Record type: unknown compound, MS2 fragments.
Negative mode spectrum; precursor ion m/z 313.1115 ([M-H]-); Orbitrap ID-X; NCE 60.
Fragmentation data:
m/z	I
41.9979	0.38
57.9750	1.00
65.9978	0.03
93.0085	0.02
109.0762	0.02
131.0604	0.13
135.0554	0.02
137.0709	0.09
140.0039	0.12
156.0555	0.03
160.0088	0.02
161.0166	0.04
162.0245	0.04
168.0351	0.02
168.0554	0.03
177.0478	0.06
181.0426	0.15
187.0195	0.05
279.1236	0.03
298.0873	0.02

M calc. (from [M-H]-): 313.1115 + 1.0073 = 314.1188 Da
Even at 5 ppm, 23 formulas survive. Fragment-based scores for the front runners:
C9H23N4O4PS +3.2 ppm, 76%
C16H18N4OS -4.3 ppm, 100%
C8H19FN6O4S +4.9 ppm, 78%
We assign C16H18N4OS, which fits the MS/MS peaks best (-4.3 ppm; RDBE = 10).
Explaining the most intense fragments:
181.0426 C8H9N2OS-, loss of C8H8N2
140.0039 C5H4N2OS-, loss of C11H13N2
137.0709 C7H9N2O-, loss of C9H8N2S
131.0604 C8H7N2-, loss of C8H10N2OS
41.9979 CNO-, loss of C15H17N3S; cyanate
These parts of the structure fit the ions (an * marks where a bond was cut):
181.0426 *CSc1nc(=O)cc(CCC)[nH]1
137.0709 *c1nc(=O)cc(CCC)[nH]1
131.0604 *c1nc2ccccc2n1C
ID: CCCc1cc(=O)nc(SCc2nc3ccccc3n2C)[nH]1  FORMULA: C16H18N4OS
What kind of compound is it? Benzimidazoles
